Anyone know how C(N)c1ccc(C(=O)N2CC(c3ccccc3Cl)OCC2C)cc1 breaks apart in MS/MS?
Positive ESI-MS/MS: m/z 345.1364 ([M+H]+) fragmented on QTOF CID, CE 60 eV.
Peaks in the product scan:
>30%	89.040 [C7H5+]	105.035 [C7H5O+]	134.061 [C8H8NO+]
5-30%	77.040 [C6H5+]	79.055 [C6H7+]	91.055 [C7H7+]	106.066 [C7H8N+]	116.050 [C8H6N+]	191.086
<5%	165.071
CCS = 174.4
